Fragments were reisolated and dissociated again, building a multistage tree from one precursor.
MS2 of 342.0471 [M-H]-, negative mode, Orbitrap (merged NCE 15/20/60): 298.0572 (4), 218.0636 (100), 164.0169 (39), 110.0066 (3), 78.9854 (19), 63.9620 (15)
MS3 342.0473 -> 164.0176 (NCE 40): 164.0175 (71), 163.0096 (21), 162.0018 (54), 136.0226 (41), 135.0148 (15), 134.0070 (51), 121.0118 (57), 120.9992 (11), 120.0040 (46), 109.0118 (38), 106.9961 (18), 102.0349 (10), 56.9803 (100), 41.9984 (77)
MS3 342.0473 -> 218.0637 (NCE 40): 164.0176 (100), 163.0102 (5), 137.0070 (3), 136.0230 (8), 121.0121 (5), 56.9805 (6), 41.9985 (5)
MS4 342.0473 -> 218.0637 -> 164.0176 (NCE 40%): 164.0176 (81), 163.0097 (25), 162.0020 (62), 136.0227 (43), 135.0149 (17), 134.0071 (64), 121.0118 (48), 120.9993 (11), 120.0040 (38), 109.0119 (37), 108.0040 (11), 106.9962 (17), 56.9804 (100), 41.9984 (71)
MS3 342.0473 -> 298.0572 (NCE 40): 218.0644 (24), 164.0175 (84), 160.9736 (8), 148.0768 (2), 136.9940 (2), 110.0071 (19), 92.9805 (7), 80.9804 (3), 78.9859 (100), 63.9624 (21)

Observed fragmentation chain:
C14H16NO5S2- -(C6H10O4S)-> C8H6NOS-
C14H16NO5S2- -(C2H4O4S)-> C12H12NOS- -(C4H6)-> C8H6NOS-
C14H16NO5S2- -(CO2)-> C13H16NO3S2-
Question: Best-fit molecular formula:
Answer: C14H17NO5S2
Question: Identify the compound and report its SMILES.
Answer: CS(=O)(=O)c1ccc(CNC(=O)C2(C(=O)O)CC=CCC2)s1
